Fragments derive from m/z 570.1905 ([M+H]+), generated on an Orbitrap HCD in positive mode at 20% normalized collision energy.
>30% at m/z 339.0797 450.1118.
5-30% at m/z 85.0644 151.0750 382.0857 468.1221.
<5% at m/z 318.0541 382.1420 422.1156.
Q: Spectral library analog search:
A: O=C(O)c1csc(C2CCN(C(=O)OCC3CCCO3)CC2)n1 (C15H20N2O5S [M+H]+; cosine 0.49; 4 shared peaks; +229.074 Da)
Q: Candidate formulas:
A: C28H31N3O8S (+0.1 ppm), C25H35ClF3NO6S (+1.1 ppm), C16H31F4N9O5S2 (+1.1 ppm), C16H35N5O15S (-3.2 ppm); 275 CHNOPSFCl formulas within 5 ppm
Q: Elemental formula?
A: C28H31N3O8S
Q: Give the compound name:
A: Firsocostat
Q: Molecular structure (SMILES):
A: COc1ccccc1C(Cn1c(=O)n(C(C)(C)C(=O)O)c(=O)c2c(C)c(-c3ncco3)sc21)OC1CCOCC1
